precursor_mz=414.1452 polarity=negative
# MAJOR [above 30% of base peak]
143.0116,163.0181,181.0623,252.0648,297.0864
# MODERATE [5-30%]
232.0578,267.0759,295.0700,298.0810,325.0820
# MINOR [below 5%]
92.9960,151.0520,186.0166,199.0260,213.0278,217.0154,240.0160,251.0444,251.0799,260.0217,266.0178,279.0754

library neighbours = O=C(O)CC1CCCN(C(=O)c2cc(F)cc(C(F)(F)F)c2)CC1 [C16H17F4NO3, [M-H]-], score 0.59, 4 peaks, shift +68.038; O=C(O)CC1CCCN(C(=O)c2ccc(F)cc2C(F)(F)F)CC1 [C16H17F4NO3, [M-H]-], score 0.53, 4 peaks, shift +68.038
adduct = [M-H]-
formula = C19H21F4N3O3
precursor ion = C19H20F4N3O3-
fragments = 298.0810 C13H11F3N3O2-; 295.0700 C14H10F3N2O2-; 163.0181 C7H3F4-; 143.0116 C7H2F3-
rdbe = 9
smiles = CC(C)c1noc(C(NC(=O)c2cc(C(F)(F)F)ccc2F)C2CCOCC2)n1
instrument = Bruker timsTOF Pro 2
collision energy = 40 eV
ccs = 199.1
